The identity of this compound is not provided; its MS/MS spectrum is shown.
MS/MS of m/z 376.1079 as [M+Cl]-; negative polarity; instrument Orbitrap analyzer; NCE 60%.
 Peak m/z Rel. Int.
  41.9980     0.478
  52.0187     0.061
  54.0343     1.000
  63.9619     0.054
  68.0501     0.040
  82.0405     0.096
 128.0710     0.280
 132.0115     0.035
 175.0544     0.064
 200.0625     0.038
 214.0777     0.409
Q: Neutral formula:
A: C16H16FN7O
Q: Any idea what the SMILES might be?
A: Cn1nncc1C(=O)NC1CCc2nnc(-c3ccc(F)cc3)n2C1
